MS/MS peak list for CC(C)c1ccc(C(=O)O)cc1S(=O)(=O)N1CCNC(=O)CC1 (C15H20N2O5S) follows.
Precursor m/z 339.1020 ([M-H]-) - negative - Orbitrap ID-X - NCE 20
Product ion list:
Large [over 30%] | 339.101 [C15H19N2O5S-] 295.112 [C14H19N2O3S-]
Medium [5 to 30%] | 198.059 [C9H12NO2S-]
Small [up to 5%] | 267.080 [C12H15N2O3S-] 177.033 [C5H9N2O3S-]
